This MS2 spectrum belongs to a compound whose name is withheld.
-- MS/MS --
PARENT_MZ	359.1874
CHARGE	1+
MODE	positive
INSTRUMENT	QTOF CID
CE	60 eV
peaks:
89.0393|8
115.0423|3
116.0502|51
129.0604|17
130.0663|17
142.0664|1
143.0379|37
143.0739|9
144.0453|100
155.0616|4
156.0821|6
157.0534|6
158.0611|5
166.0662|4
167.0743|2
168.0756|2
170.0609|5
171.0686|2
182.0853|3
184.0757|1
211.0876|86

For [M+H]+ the neutral molecule weighs 359.1874 - 1.0073 = 358.1801.
Within 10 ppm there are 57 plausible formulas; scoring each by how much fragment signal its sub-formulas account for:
C19H23FN4O2 -1.1 ppm, 95%
C22H22N4O +2.1 ppm, 95%
C20H27N2O2P -2.5 ppm, 95%
Coverage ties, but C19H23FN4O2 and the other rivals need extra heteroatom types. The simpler C22H22N4O is right (+2.1 ppm; RDBE 14).
Going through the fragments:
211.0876 C13H11N2O+, loss of C9H12N2
170.0609 C11H8NO+, loss of C11H15N3
158.0611 C10H8NO+, loss of C12H15N3
156.0821 C11H10N+, loss of C11H13N3O
155.0616 C10H7N2+, loss of C12H16N2O
144.0453 C9H6NO+, loss of C13H17N3
143.0739 C10H9N+, loss of C12H14N3O
130.0663 C9H8N+, loss of C13H15N3O; indolylmethyl (quinolinium)
116.0502 C8H6N+, loss of C14H17N3O
Everything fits 1-(3-cyanopropyl)-N-cyclopropyl-N-[(pyridin-2-yl)methyl]-1H-indole-3-carboxamide, C22H22N4O, SMILES N#CCCCn1cc(C(=O)N(Cc2ccccn2)C2CC2)c2ccccc21.
